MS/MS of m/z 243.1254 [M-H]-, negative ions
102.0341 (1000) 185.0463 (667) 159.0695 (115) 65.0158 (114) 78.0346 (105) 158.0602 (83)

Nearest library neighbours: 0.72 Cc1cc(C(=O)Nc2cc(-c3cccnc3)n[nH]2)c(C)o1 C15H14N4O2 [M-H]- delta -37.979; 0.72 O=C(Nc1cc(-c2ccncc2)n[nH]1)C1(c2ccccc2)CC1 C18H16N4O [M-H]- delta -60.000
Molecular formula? C13H16N4O
Proposed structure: c1(-c2cc(NC(=O)C(C)(C)C)[nH]n2)ccncc1
Instrument: Bruker timsTOF Pro 2
Collision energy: 60 eV
Collision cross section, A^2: 161.1
